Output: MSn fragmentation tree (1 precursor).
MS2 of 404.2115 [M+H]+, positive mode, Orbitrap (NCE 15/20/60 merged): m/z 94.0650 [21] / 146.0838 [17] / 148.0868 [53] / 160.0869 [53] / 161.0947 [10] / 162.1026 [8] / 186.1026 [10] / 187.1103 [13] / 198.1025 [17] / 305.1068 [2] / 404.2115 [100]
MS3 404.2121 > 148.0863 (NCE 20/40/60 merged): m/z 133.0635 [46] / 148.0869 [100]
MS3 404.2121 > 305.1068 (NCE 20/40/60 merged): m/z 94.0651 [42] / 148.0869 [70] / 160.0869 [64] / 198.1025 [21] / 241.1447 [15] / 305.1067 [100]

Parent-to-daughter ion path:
C20H30N5O2S+ -(C12H20N2O2S)-> C8H10N3+
C20H30N5O2S+ -(C6H13N)-> C14H17N4O2S+
Formula: C20H29N5O2S
Smiles: Cn1c(N2CC3CN(S(=O)(=O)N4CCCCCC4)CC3C2)nc2ccccc21
